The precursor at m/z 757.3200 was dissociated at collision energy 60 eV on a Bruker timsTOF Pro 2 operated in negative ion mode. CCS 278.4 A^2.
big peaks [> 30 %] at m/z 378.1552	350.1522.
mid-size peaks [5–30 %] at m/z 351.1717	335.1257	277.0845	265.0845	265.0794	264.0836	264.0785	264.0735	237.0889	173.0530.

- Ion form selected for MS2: [2M-H]-
- Give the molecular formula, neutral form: C20H21N5O3
- What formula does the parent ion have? C40H41N10O6-
- Assign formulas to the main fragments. 378.1552 C20H20N5O3-
- What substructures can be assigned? amide; benzene ring
- Give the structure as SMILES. Cc1nnnn1-c1cccc(NC(=O)c2cccc(OCC3CCCO3)c2)c1
